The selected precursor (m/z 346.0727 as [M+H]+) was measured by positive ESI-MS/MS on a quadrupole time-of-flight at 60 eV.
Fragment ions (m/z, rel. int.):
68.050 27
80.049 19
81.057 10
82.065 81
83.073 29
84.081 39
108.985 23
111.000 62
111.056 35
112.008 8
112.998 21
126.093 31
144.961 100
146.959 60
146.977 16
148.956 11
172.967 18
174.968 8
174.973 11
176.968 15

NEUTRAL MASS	345.0647
PRECURSOR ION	C14H18Cl2N3O3+
FRAGMENTS	144.961 C6H3Cl2+; 126.093 C7H12NO+; 111.056 C5H7N2O+; 111.000 C6H4Cl+; 84.081 C5H10N+; 83.073 C5H9N+; 82.065 C5H8N+; 68.050 C4H6N+
DIAGNOSTIC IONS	84.081 = tetrahydropyridinium (piperidine type)
FORMULA	C14H17Cl2N3O3
RDBE	7
GROUPS	amide, urea, benzene ring, piperidine, aryl chloride
SMILES	NC(=O)NC1CCN(C(=O)COc2ccc(Cl)c(Cl)c2)CC1
NAME	{1-[2-(3,4-dichlorophenoxy)acetyl]piperidin-4-yl}urea
